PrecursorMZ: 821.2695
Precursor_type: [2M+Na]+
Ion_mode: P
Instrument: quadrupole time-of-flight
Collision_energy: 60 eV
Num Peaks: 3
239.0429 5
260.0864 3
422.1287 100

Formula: C21H19F2N3O3
Fragments: 422.1287 C21H19F2N3NaO3+, 239.0429 C11H8N2NaO3+
Groups: amide, benzene ring, aryl fluoride
Smiles: O=C(CCn1[nH]c(=O)c2ccccc2c1=O)N(Cc1c(F)cccc1F)C1CC1
